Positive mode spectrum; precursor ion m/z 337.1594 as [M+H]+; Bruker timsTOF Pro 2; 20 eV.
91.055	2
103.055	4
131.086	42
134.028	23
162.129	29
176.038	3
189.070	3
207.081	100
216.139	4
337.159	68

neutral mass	336.1508
formula	C17H24N2O3S
name	3-(1,1-dioxo-1lambda6,2-thiazolidin-2-yl)-N-methyl-N-[(1-phenylcyclopropyl)methyl]propanamide
smiles	CN(CC1(c2ccccc2)CC1)C(=O)CCN1CCCS1(=O)=O
